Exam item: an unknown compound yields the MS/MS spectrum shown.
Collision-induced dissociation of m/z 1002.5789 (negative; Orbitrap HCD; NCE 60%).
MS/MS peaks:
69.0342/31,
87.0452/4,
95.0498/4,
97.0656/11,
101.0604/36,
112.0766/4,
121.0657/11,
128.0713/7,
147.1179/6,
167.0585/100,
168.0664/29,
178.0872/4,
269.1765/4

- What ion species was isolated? [M+HCOO]-
- Identify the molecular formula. C53H83NO14
- Compound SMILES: COC1CC2CCC(C)C(O)(O2)C(=O)C(=O)N2CCCCC2C(=O)OC(C(C)CC2CCC(OCCO)C(OC)C2)CC(=O)C(C)C=C(C)C(O)C(OC)C(=O)C(C)CC(C)C=CC=CC=C1C
- Can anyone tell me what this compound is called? 001, RAD
